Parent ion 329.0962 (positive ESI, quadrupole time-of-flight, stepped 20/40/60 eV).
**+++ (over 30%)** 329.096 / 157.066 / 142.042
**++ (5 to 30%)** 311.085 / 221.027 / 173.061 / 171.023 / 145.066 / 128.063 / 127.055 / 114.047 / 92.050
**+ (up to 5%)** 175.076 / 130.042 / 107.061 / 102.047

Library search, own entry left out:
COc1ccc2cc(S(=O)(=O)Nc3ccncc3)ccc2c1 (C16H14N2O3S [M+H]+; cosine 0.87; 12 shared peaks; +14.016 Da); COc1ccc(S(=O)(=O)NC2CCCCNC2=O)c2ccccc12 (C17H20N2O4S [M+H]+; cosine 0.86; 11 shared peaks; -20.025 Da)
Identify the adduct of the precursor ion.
[M+H]+
Neutral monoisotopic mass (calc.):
328.0882
Which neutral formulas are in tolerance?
C17H16N2O3S (+2.3 ppm), C11H18F2N2O5S (-4.6 ppm), C14H14F2N2O5 (+5.6 ppm), C13H22ClFO4S (-6.7 ppm); 79 CHNOPSFCl formulas within 10 ppm
Chemical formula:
C17H16N2O3S
Looking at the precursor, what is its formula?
C17H17N2O3S+
Substructures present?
methoxy; sulfonamide; benzene ring; pyridine
SMILES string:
COc1ccc2cc(S(=O)(=O)NCc3ccccn3)ccc2c1
Compound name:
6-methoxy-N-[(pyridin-2-yl)methyl]naphthalene-2-sulfonamide
